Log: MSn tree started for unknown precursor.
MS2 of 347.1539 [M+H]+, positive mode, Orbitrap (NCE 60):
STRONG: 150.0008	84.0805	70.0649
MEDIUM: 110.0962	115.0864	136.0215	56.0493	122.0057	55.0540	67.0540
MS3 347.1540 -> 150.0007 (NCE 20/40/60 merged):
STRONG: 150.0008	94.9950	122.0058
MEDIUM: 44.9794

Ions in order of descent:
C17H23N4O2S+ -(C10H19N3O)-> C7H4NOS+
{"formula": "C17H22N4O2S", "smiles": "N1(C2CCN(C(=O)c3cc4ccsc4[nH]3)CC2)CCCC1C(N)=O"}
